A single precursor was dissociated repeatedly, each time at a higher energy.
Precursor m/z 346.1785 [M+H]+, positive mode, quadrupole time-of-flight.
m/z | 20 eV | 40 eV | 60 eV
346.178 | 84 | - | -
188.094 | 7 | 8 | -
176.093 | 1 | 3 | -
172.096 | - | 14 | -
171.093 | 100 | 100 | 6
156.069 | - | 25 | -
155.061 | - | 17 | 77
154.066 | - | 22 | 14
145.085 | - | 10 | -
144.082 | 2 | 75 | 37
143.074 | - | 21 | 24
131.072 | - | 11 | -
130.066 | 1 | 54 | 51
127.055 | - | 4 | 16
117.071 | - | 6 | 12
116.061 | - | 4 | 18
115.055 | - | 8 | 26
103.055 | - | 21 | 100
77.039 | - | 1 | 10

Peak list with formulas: 171.093 C11H11N2+, 156.069 C10H8N2+, 155.061 C10H7N2+, 154.066 C11H8N+
Based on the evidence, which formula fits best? C19H19N7
What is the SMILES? Cn1cc(-c2ccccc2CNc2ncnc3c2ncn3C2CC2)cn1
